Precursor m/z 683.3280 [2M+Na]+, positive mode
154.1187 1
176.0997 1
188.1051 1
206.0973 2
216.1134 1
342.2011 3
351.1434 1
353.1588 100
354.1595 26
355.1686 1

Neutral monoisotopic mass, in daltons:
330.1692
Which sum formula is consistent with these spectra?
C17H22N4O3
Calculated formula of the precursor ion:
C34H44N8NaO6+
Major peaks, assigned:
353.1588 C17H22N4NaO3+
Functional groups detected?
lactam; methoxy; benzene ring; piperazine
Top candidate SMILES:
O(C)CCN1CCN(c2nc3ccc(OC)cc3nc2C)CC1=O
Instrument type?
Bruker timsTOF Pro 2
Which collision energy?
60 eV
CCS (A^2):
252.9
